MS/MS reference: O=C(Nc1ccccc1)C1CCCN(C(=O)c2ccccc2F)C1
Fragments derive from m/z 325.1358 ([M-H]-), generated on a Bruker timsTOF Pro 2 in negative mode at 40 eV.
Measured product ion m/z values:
75.024:23[C6H3-] 92.051:69[C6H6N-] 95.030:100[C6H4F-] 186.093:8[C12H12NO-]
CCS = 183.8
